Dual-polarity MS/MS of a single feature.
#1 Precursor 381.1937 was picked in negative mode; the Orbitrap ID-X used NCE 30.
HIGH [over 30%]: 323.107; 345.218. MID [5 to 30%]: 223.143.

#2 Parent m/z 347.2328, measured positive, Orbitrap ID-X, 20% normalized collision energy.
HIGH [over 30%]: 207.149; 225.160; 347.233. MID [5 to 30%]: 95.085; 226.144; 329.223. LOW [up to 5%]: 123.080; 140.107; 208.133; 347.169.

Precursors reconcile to 346.2243 from 381.1937 as [M+Cl]-; 346.2255 from 347.2328 as [M+H]+.
Formula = C20H30N2O3
Fragments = from the [M+H]+ precursor, 329.223 C20H29N2O2+, 225.160 C12H21N2O2+, 207.149 C12H19N2O+, 123.080 C8H11O+, 95.085 C7H11+
Smiles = O=C(NC1COCC1NC(=O)C1CCC=CCC1)C1CCC=CCC1
